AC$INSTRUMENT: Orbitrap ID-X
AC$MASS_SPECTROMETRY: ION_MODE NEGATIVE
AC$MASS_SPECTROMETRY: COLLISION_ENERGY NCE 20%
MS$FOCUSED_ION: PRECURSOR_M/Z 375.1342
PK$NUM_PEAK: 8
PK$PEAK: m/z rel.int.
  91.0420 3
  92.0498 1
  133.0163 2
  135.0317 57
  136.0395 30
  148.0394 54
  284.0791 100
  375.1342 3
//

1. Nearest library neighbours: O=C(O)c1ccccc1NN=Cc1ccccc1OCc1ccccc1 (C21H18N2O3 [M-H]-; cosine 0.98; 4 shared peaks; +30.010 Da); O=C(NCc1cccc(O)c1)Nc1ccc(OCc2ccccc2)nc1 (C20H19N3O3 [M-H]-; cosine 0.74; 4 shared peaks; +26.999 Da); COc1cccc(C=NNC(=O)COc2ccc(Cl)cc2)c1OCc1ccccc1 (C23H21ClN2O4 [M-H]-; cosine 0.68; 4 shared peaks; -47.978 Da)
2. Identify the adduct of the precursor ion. [M-H]-
3. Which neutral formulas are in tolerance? C16H21N6O3P (+0.5 ppm), C17H20F4N2O3 (+1.3 ppm), C22H20N2O4 (-2.2 ppm); 54 CHNOPSFCl formulas within 5 ppm
4. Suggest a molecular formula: C22H20N2O4
5. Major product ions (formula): 284.0791 C15H12N2O4-; 148.0394 C8H6NO2-; 136.0395 C7H6NO2-; 135.0317 C7H5NO2-; 91.0420 C6H5N-
6. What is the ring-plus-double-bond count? 14
7. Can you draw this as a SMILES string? c1ccc(COc2c(C=NNc3ccccc3C(=O)O)cccc2OC)cc1
